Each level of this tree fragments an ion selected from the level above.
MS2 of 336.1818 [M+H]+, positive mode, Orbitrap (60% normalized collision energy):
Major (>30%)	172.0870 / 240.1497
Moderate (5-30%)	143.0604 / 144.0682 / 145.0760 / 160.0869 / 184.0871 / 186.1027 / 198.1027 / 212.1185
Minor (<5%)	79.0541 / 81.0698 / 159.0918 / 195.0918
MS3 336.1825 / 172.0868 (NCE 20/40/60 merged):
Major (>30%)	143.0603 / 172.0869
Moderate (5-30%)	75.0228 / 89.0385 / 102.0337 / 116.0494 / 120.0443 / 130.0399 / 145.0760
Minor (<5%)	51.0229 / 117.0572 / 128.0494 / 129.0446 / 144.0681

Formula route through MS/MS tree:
C19H22N5O+, minus C9H12N2O gives C10H10N3+
Question: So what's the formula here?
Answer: C19H21N5O
Question: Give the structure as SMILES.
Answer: Cc1nnc(N2CCC(COc3cnccn3)CC2)c2ccccc12
